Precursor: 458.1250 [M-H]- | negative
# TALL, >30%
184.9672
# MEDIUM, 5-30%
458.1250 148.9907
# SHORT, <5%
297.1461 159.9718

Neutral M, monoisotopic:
459.1341
Formula:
C21H23Cl2N7O
Class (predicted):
Piperazines
Which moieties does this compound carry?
tertiary amine; aniline nitrogen; benzene ring; piperazine; pyrimidine; aryl chloride
Output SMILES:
CCN1CCN(c2ncc(-c3cc(=O)nc(Nc4cc(Cl)cc(Cl)c4)[nH]3)c(C)n2)CC1
Instrument:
Orbitrap ID-X
Energy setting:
NCE 20/45/60 merged
